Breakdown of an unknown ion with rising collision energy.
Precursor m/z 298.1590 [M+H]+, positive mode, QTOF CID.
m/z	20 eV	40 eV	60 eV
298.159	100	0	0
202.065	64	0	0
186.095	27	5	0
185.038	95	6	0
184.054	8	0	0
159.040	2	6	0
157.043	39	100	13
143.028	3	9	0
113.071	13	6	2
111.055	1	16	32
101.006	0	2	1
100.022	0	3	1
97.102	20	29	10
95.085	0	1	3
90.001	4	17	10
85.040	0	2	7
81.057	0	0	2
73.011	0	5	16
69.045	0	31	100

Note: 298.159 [C14H24N3O2S+] is the top peak at low CE, replaced by 69.045 [C3H5N2+] once the energy is high.
Question: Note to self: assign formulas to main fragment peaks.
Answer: 202.065 C7H12N3O2S+; 186.095 C9H16NOS+; 185.038 C7H9N2O2S+; 157.043 C6H9N2OS+; 113.071 C5H9N2O+; 111.055 C5H7N2O+; 97.102 C7H13+; 90.001 C2H4NOS+
Question: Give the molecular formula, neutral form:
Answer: C14H23N3O2S
Question: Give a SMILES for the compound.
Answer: Cc1noc(C(C)SCC(=O)NC2CCCCC2C)n1
